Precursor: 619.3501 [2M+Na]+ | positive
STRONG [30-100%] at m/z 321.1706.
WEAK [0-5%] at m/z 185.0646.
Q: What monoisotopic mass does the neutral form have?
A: 298.1794
Q: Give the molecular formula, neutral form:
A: C17H22N4O
Q: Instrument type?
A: Bruker timsTOF Pro 2
Q: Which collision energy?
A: 60 eV
Q: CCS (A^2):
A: 267.0
